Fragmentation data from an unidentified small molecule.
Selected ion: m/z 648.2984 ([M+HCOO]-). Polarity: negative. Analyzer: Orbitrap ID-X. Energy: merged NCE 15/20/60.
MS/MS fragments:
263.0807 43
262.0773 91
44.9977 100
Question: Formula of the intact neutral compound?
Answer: C40H37N5O
Question: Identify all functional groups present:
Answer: secondary amine; benzene ring; piperidine; imidazole
Question: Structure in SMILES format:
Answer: c1ccc(Cn2c(-c3ccc(OCC(C4CCNCC4)n4c(-c5ccccc5)nc5ccccc54)cc3)nc3ccccc32)cc1
Question: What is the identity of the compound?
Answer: Deltarasin
